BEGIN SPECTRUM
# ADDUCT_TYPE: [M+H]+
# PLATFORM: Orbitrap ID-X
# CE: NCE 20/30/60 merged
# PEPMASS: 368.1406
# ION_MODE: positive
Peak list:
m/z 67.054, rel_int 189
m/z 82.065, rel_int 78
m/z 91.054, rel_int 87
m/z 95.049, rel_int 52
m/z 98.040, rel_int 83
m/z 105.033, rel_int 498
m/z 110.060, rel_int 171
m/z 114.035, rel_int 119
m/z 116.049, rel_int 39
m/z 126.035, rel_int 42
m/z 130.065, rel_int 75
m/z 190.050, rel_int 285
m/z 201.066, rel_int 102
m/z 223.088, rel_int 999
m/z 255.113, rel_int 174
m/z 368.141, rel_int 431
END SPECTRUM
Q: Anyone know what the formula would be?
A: C20H18FN3O3
Q: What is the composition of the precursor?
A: C20H19FN3O3+
Q: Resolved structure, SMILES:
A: O=C(c1cc(-c2ccccc2)on1)N1CCC(COc2ccc(F)cn2)C1
